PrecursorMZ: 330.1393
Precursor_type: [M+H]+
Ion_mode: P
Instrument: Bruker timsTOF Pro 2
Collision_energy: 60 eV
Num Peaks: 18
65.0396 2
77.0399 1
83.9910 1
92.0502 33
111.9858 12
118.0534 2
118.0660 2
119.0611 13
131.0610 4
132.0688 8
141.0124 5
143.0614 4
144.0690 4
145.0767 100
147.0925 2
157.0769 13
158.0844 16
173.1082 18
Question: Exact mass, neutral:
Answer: 329.1310
Question: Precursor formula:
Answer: C16H20N5OS+
Question: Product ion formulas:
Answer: 173.1082 C11H13N2+; 158.0844 C10H10N2+; 145.0767 C9H9N2+
Question: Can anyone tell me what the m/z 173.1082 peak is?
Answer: C11H13N2+
Question: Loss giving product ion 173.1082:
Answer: C5H7N3OS
Question: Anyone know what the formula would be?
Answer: C16H19N5OS
Question: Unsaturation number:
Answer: 10
Question: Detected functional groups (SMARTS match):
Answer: amide, primary amine, benzene ring, imidazole, thiazole
Question: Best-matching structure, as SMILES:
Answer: CCn1c(C(C)NC(=O)c2csc(CN)n2)nc2ccccc21
Question: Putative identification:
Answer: 2-(aminomethyl)-N-[1-(1-ethyl-1H-1,3-benzodiazol-2-yl)ethyl]-1,3-thiazole-4-carboxamide
